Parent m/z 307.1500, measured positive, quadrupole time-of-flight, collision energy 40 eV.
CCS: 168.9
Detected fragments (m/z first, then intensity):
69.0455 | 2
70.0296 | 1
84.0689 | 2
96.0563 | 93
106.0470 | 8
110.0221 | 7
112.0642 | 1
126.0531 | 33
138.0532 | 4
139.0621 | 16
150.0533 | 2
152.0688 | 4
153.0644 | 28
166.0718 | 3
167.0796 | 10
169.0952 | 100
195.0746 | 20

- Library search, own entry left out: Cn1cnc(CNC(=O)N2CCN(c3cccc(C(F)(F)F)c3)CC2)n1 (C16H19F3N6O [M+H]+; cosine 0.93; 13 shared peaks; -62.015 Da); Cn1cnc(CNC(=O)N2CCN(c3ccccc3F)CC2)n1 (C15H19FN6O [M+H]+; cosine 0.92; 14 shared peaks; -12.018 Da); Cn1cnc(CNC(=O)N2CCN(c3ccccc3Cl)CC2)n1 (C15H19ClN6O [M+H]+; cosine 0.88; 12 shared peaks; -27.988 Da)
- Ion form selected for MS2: [M+H]+
- Which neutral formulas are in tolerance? C13H26N2O2S2 (-2.8 ppm), C11H17F3N6O (+3.7 ppm), C13H23FN2O3S (+4.5 ppm), C15H21F3O3 (-5.1 ppm), C16H22N2O2S (+8.2 ppm); 31 CHNOPSFCl formulas within 10 ppm
- Which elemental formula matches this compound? C11H17F3N6O
- Fragment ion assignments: 195.0746 C7H10F3N2O+, 169.0952 C6H12F3N2+, 167.0796 C6H10F3N2+, 153.0644 C5H8F3N2+, 139.0621 C5H7N4O+, 126.0531 C4H7F3N+, 110.0221 C3H3F3N+, 106.0470 C4H6F2N+
- Tentative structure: Cn1cnc(CNC(=O)N2CCN(CC(F)(F)F)CC2)n1
- Known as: N-[(1-methyl-1H-1,2,4-triazol-3-yl)methyl]-4-(2,2,2-trifluoroethyl)piperazine-1-carboxamide
